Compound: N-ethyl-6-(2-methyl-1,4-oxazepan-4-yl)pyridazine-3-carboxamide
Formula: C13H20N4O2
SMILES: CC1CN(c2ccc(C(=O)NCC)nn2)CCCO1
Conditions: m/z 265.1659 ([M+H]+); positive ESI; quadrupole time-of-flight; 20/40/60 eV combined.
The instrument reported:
intense (> 30 %): 220.109, 265.167 | moderate (5–30 %): 134.070, 136.085, 179.093, 192.103, 207.125 | faint (≤ 5 %): 77.039, 79.029, 79.055, 95.013, 247.157
CCS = 165.0
